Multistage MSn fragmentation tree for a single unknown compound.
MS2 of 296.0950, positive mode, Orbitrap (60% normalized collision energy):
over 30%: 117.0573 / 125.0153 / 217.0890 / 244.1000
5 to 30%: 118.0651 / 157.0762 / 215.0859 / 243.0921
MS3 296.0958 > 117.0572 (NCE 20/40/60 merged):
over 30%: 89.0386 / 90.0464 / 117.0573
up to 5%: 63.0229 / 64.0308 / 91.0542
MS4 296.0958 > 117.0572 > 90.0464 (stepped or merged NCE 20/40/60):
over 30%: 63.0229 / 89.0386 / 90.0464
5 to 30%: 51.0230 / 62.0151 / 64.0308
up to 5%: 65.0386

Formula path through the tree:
C17H15ClN3+ -(C9H8ClN2)-> C8H7N+ -(CHN)-> C7H6+
adduct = [M+H-H2O]+
formula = C17H16ClN3O
smiles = NCC(O)(c1ccc(Cl)cc1)c1ccc(-c2cn[nH]c2)cc1
